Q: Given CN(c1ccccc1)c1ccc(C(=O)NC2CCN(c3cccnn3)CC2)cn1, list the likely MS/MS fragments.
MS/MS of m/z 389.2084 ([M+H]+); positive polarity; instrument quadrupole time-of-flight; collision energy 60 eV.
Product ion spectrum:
strong (>30%): 156.081 168.069 [C11H8N2+] 183.092 [C12H11N2+] 211.087 [C13H11N2O+]
medium (5-30%): 106.066 [C7H8N+] 108.055 [C5H6N3+] 115.055 130.066 141.058 182.085 [C12H10N2+]
weak (<5%): 77.040 [C6H5+] 166.066 [C12H8N+]
